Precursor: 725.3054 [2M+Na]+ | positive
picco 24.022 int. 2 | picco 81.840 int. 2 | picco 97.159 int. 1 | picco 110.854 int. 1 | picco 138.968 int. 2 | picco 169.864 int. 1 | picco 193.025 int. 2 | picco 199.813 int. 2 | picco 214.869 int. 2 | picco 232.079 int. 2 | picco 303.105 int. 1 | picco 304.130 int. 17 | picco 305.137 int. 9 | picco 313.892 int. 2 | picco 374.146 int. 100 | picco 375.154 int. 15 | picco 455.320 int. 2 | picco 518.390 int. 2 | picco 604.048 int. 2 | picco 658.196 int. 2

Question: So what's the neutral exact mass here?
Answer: 351.1583
Question: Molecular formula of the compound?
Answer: C20H21N3O3
Question: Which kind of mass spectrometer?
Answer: Bruker timsTOF Pro 2
Question: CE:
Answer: 60 eV
Question: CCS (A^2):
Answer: 236.7
